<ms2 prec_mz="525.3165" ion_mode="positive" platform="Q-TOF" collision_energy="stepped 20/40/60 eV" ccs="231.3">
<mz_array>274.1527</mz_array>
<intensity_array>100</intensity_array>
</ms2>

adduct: [2M+Na]+
formula: C13H21N3O2
fragments: 274.1527 C13H21N3NaO2+
